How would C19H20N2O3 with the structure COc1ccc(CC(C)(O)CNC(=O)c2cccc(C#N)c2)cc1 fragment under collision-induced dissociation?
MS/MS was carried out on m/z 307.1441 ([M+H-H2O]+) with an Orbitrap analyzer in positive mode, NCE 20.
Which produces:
- big peaks [> 30 %]: 161.0960 [C11H13O+]
- mid-size peaks [5–30 %]: 121.0646 [C8H9O+], 130.0286 [C8H4NO+], 199.0868 [C12H11N2O+]
- small peaks [≤ 5 %]: 238.1080
